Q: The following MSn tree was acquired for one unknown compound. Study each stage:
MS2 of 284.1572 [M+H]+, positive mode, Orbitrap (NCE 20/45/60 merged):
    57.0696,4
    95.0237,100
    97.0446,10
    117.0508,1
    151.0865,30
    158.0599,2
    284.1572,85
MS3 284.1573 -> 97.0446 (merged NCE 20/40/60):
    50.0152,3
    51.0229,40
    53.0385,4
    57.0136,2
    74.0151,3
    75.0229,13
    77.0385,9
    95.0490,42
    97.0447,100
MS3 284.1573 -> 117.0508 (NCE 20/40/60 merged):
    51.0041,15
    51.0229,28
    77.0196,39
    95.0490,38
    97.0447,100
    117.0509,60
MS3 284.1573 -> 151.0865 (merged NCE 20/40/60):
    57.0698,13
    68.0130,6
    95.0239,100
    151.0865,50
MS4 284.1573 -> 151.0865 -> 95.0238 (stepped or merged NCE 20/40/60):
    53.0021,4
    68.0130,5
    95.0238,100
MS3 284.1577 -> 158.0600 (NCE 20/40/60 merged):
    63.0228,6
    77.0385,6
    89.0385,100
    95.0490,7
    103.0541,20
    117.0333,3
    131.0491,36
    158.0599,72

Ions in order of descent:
C14H20F2N3O+ -(C8H14FN3O)-> C6H6F+
C14H20F2N3O+ -(C8H13N3O)-> C6H7F2+
C14H20F2N3O+ -(C6H9F2N)-> C8H11N2O+ -(C4H8)-> C4H3N2O+
Give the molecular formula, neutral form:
C14H19F2N3O
Inferred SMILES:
CC(C)Cn1cc(C(=O)N2CC3(C2)CC(F)(F)C3)cn1
